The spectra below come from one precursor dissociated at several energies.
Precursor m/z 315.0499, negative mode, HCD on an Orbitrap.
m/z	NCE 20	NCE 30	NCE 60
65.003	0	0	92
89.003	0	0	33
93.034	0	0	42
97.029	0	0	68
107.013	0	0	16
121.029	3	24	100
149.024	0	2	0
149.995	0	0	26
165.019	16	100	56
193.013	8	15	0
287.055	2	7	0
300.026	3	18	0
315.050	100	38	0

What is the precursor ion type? [M-H]-
Molecular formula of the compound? C16H12O7
Based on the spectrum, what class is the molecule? Phenylpropanoids and polyketides > Flavonoids > Flavones
SMILES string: COc1cc(O)c2c(=O)c(O)c(-c3ccc(O)c(O)c3)oc2c1
Name: Rhamnetin
